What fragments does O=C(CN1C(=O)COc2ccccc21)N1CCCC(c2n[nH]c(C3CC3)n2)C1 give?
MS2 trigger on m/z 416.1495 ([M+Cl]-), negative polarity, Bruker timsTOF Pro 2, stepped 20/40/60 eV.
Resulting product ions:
strong (>30%): 380.1728 191.1313
weak (<5%): 122.0715 219.1688 118.0290 134.0710 193.1469
